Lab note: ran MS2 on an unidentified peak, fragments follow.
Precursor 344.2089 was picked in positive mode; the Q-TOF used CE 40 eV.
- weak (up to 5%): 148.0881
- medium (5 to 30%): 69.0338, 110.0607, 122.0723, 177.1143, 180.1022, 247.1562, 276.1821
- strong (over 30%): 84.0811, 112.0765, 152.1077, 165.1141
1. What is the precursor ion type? [M+H]+
2. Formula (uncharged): C18H25N5O2
3. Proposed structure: n1cccnc1N1CCN(C(=O)C2CCCN(C(=O)C3CC3)C2)CC1
4. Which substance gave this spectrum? 2-[4-(1-cyclopropanecarbonylpiperidine-3-carbonyl)piperazin-1-yl]pyrimidine
